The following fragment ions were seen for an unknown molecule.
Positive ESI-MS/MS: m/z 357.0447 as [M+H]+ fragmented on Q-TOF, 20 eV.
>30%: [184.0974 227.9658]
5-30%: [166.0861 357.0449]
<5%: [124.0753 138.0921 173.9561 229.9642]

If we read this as [M+H]+, the neutral should be 357.0447 - 1.0073 = 356.0374 Da.
The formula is C14H17BrN2O4 (+0.7 ppm, RDBE 7).
Taking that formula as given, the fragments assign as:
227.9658 C8H7BrNO2+, loss of C6H11NO2
184.0974 C9H14NO3+, loss of C5H4BrNO
166.0861 C9H12NO2+, loss of C5H6BrNO2
We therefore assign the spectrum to O=C(O)C1CCCN(C(=O)CCn2cc(Br)ccc2=O)C1, a compound of formula C14H17BrN2O4.
